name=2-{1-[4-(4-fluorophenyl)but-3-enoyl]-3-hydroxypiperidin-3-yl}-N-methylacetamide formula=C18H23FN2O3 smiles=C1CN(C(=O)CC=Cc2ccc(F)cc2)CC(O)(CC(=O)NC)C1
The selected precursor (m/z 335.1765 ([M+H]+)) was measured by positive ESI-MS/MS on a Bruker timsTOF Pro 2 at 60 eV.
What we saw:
77.0394   3
79.0550   6
80.0504   6
81.0578   6 [C5H7N+]
81.0706   3 [C6H9+]
82.0657   3 [C5H8N+]
96.0815   100 [C6H10N+]
109.0454   17 [C7H6F+]
115.0549   29
124.0761   5 [C7H10NO+]
133.0454   16 [C9H6F+]
135.0611   29 [C9H8F+]
138.0920   2
145.0453   4 [C10H6F+]
CCS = 182.1
